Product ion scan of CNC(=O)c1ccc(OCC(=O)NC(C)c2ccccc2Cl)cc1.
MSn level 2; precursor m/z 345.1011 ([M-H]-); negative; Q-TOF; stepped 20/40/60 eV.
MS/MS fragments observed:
strong (>30%): 93.0348 150.0561
medium (5-30%): 287.0950 345.1004
weak (<5%): 118.0296 175.0872
CCS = 184.9
